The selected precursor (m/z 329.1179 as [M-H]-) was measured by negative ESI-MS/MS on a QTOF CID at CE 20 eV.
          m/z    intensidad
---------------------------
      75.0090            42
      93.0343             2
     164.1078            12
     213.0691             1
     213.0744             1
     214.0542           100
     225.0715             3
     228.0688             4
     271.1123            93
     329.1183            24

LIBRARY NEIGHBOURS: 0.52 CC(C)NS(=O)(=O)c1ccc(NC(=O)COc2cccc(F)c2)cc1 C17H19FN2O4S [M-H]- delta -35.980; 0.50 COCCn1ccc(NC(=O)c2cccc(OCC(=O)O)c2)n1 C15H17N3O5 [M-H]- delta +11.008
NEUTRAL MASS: 330.1249
FORMULA: C14H22N2O5S
FRAGMENTS: 271.1123 C12H19N2O3S-, 214.0542 C9H12NO3S-, 164.1078 C10H14NO-
RDBE: 5
GROUPS: amide, alcohol, sulfonamide, benzene ring
SMILES: CC(C)NS(=O)(=O)c1ccc(OCC(=O)NCCCO)cc1
